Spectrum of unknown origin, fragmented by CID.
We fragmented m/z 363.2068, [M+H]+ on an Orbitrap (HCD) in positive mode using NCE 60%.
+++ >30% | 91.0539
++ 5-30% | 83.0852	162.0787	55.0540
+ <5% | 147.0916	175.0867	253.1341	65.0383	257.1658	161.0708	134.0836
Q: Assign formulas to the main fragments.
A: 162.0787 C9H10N2O+, 147.0916 C9H11N2+, 91.0539 C7H7+, 83.0852 C6H11+, 55.0540 C4H7+
Q: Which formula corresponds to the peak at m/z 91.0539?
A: C7H7+
Q: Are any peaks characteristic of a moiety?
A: 91.0539 = benzyl/tropylium
Q: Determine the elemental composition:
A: C23H26N2O2
Q: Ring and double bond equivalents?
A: 12
Q: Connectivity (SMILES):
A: O=C(Nc1ccc2c(c1)CCC(=O)N2Cc1ccccc1)C1CCCCC1
